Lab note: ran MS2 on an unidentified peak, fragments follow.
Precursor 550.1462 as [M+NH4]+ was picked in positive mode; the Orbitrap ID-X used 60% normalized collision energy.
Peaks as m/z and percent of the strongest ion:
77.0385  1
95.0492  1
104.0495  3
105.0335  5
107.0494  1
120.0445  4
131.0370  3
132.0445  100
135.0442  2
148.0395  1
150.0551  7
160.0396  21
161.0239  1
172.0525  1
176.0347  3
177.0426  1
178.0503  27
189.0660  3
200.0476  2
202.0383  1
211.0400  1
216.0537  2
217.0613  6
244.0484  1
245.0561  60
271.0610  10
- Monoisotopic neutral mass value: 532.1118
- Report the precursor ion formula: C27H24N3O10+
- Major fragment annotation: 271.0610 C15H11O5+; 245.0561 C12H9N2O4+; 217.0613 C11H9N2O3+; 178.0503 C9H8NO3+; 160.0396 C9H6NO2+; 150.0551 C8H8NO2+; 132.0445 C8H6NO+; 105.0335 C7H5O+
- m/z 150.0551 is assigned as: C8H8NO2+
- Product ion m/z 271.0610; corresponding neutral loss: C12H13N3O5
- Hallmark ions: 105.0335 = benzoyl
- What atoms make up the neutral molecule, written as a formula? C27H20N2O10
- What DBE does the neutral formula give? 19
- Compound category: Benzene and substituted derivatives / Diphenylethers
- What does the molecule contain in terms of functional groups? ester, lactam, imide, aldehyde, phenol, methoxy, benzene ring
- Identify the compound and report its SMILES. COc1ccc(C(=O)OC2C=COC=C3C=C4C(=O)N(C)C(=O)C(=O)N4C32)cc1Oc1cc(C=O)ccc1O
- Compound: Dethiosecoemestrin
- Known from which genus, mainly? Aspergillus
